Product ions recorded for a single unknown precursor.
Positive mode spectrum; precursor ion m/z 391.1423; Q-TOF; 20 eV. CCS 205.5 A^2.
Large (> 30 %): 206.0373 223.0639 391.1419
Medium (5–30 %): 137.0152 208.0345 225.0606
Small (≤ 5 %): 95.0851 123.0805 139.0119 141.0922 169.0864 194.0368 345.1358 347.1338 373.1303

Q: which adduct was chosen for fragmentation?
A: [M+H]+
Q: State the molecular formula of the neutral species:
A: C20H23ClN2O4
Q: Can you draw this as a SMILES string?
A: Cc1nc(CNC(=O)CC2CCC(C(=O)O)CC2)oc1-c1ccc(Cl)cc1
